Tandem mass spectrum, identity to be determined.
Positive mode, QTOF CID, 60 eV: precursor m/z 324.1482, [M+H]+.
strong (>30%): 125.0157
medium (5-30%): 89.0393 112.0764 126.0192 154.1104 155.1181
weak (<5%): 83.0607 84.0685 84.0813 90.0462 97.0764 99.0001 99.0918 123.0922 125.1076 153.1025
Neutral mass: 323.1401. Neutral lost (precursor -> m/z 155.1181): C8H8ClNO. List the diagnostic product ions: 125.0157 = chlorobenzyl. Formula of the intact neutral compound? C16H22ClN3O2. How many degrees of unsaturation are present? 7. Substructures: amide, tertiary amine, benzene ring, piperazine, aryl chloride. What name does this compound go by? 3-{4-[(2-chlorophenyl)methyl]piperazin-1-yl}oxolane-3-carboxamide. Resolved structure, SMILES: NC(=O)C1(N2CCN(Cc3ccccc3Cl)CC2)CCOC1.
